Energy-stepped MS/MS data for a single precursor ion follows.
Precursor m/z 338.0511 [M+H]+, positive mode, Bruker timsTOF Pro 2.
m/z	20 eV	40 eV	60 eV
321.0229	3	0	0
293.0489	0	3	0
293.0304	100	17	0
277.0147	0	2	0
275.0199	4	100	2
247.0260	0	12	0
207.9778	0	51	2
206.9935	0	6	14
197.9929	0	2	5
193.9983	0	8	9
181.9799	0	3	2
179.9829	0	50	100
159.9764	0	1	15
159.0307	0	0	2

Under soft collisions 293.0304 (C11H9ClF3N2O2+) leads; under hard collisions 179.9829 (C6H2ClF3N+) leads.
Annotated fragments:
293.0304 C11H9ClF3N2O2+, 275.0199 C11H7ClF3N2O+, 207.9778 C7H2ClF3NO+, 206.9935 C7H3ClF3N2+, 179.9829 C6H2ClF3N+, 159.9764 C6HClF2N+
Proposed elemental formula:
C12H11ClF3N3O3
Top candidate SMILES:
NC(=O)C1(NC(=O)c2ncc(C(F)(F)F)cc2Cl)CCOC1
